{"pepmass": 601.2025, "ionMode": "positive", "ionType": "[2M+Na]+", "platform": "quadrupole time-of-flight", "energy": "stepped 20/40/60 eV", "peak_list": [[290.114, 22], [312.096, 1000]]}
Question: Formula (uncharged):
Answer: C14H15N3O4
